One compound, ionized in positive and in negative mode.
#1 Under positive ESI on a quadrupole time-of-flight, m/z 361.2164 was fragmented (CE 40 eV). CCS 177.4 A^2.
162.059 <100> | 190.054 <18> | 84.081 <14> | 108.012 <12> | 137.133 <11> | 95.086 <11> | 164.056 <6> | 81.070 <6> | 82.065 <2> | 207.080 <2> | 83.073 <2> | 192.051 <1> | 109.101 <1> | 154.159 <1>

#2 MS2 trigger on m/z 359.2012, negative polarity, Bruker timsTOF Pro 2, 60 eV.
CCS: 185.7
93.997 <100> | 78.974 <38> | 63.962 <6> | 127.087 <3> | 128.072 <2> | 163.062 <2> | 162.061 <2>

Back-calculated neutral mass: 360.2091 from 361.2164 as [M+H]+, 360.2085 from 359.2012 as [M-H]-.
1. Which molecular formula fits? C17H32N2O4S
2. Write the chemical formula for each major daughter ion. from the [M-H]- precursor, 127.087 C6H11N2O-; 93.997 CH4NO2S-; 78.974 HNO2S-; 63.962 O2S-
3. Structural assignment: N1(S(C)(=O)=O)CCC(C(=O)NC2(CO)CC(C)CC(C)(C)C2)CC1
